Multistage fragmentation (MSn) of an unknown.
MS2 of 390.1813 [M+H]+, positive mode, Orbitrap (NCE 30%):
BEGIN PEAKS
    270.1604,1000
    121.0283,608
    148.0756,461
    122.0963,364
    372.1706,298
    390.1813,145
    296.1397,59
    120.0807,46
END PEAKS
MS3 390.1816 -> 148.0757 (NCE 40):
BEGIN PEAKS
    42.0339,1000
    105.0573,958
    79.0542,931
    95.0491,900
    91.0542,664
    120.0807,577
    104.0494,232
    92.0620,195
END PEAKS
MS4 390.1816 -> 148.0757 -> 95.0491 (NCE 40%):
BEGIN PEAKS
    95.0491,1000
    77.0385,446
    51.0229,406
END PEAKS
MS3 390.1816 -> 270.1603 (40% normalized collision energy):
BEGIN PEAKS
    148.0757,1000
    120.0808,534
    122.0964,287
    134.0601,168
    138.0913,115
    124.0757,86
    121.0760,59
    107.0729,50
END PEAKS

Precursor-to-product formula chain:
C23H24N3O3+ -(C14H14N2O2)-> C9H10NO+ -(C3H3N)-> C6H7O+
C23H24N3O3+ -(C7H4O2)-> C16H20N3O+
Question: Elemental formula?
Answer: C23H23N3O3
Question: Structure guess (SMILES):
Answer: Cc1ccc(NC(=O)c2cccc(N(C)C)c2)cc1NC(=O)c1ccc(O)cc1
